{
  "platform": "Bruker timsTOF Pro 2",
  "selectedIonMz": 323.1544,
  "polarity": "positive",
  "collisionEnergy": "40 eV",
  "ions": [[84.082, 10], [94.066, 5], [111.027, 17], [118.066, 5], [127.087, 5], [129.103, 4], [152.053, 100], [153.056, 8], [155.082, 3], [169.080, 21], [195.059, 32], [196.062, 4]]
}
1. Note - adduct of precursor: [M+H]+
2. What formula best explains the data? C15H22N4O2S
3. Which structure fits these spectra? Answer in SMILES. Cc1nc(C2CCCN2C(=O)NC2C(=O)NCCC2C)cs1
